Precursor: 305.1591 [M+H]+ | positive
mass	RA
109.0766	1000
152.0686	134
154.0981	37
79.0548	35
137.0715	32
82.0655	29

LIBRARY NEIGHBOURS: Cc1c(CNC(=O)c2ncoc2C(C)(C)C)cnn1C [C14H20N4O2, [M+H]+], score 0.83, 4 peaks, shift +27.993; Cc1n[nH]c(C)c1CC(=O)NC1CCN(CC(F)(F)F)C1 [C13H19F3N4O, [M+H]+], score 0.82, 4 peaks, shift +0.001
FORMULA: C13H19F3N4O
FRAGMENTS: 154.0981 C7H12N3O+; 152.0686 C6H9F3N+; 137.0715 C7H9N2O+; 109.0766 C6H9N2+
SMILES: Cc1cc(C)n(CC(=O)N2CC(N)CCC2C(F)(F)F)n1
INSTRUMENT: Bruker timsTOF Pro 2
COLLISION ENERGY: 40 eV
CCS: 167.6
